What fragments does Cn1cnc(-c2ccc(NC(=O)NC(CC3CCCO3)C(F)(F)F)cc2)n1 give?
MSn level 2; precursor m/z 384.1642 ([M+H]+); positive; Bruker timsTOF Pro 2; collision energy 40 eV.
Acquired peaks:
- over 30%: 201.0778
- 5 to 30%: 98.0216 166.0843 173.0828 175.0984 184.0950
- up to 5%: 129.0513 138.0533 145.0400 149.0579
